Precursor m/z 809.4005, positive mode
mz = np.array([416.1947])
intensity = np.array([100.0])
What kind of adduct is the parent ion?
[2M+Na]+
Neutral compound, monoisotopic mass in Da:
393.2052
Q: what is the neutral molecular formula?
C23H27N3O3
Which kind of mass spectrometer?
Bruker timsTOF Pro 2
Which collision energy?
20 eV
Collision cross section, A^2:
282.6
